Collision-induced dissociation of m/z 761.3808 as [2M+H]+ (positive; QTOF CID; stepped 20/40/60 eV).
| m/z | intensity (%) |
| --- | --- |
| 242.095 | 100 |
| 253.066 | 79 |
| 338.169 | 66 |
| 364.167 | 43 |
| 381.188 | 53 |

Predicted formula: C18H28N4O3S
Fragment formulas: 242.095 C10H16N3O2S+
Functional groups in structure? aniline nitrogen, sulfonamide, urea, benzene ring, piperazine
Predicted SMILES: CC1(C)CCCC1NC(=O)N1CCN(c2ccc(S(N)(=O)=O)cc2)CC1
